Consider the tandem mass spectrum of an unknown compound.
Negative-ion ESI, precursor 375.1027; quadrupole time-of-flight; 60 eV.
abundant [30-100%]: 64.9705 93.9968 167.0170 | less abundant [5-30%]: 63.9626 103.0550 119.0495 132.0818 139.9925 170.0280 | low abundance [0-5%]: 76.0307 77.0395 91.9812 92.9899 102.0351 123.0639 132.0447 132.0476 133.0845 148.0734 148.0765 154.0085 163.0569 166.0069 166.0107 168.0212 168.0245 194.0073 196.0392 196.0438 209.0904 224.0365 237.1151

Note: [M-H]- assumed; M = 375.1027 + 1.0073 = 376.1100 Da.
Of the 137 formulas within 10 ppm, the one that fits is C18H20N2O5S (+1.8 ppm, RDBE 10).
Fragment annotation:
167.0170 C8H7O2S-, loss of C10H12N2O3
132.0818 C9H10N-, loss of C9H9NO5S
103.0550 C8H7-, loss of C10H12N2O5S
93.9968 CH4NO2S-, loss of C17H15NO3
64.9705 HO2S-, loss of C18H18N2O3
Interpreted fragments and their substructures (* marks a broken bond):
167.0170 *CCc1ccc(S(*)(=O)=O)cc1
103.0550 *CCc1ccc(*)cc1
93.9968 *S(=O)(=O)NC
Annotated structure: 4-({3-[4-(methylsulfamoyl)phenyl]propanamido}methyl)benzoic acid (C18H20N2O5S), O=S(=O)(NC)c1ccc(CCC(=O)NCc2ccc(C(=O)O)cc2)cc1
Some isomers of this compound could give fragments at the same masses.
